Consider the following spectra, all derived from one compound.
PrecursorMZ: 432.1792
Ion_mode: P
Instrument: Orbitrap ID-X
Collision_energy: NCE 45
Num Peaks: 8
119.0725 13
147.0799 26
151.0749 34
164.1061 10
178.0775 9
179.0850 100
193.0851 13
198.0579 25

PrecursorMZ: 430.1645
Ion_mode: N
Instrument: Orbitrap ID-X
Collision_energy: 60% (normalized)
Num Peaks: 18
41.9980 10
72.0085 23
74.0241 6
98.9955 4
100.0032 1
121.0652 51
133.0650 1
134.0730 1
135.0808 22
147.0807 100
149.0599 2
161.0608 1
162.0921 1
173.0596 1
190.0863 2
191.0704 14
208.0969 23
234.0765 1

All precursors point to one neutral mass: 431.1719 from 432.1792 as [M+H]+; 431.1718 from 430.1645 as [M-H]-.
Give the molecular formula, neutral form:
C26H25NO5
Determine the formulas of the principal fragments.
from the [M-H]- precursor, 208.0969 C11H14NO3-; 147.0807 C10H11O-; 135.0808 C9H11O-; 121.0652 C8H9O-; 72.0085 C2H2NO2-
Compound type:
Organic acids and derivatives / Carboxylic acids and derivatives
Q: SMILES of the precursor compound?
Cc1cc(O)cc(C)c1CC(NC(=O)OCC1c2ccccc2-c2ccccc21)C(=O)O
Which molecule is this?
Fmoc-D-2,6-Dimethyltyrosine
